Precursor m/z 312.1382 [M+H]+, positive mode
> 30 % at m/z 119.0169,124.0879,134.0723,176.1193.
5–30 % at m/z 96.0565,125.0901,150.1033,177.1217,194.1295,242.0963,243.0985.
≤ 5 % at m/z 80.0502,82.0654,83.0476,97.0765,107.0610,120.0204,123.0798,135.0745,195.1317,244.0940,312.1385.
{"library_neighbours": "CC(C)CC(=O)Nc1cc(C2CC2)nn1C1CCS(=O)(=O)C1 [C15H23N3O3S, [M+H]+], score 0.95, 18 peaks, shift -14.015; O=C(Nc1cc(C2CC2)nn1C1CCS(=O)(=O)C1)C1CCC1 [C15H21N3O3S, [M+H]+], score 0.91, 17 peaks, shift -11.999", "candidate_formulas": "C14H19ClFN5 (-1.2 ppm), C14H21N3O3S (+1.8 ppm), C19H18FNO2 (-4.0 ppm), C11H19F2N3O5 (+5.3 ppm); 34 CHNOPSFCl formulas within 10 ppm", "formula": "C14H21N3O3S", "fragments": "242.0963 C10H16N3O2S+, 176.1193 C10H14N3+, 134.0723 C7H8N3+, 124.0879 C6H10N3+, 119.0169 C4H7O2S+", "smiles": "CC(C)C(=O)Nc1cc(C2CC2)nn1C1CCS(=O)(=O)C1", "name": "N-[3-cyclopropyl-1-(1,1-dioxo-1lambda6-thiolan-3-yl)-1H-pyrazol-5-yl]-2-methylpropanamide", "instrument": "Bruker timsTOF Pro 2", "collision_energy": "40 eV", "ccs": "173.2"}
